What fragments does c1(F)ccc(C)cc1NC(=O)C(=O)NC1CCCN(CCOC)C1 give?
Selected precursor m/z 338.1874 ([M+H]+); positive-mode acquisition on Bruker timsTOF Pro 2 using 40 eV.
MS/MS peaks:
strong (>30%): 153.1027 142.1230
medium (5-30%): 185.1289 114.0919 110.0970 84.0815 82.0659
weak (<5%): 263.1200 125.0712 88.0765
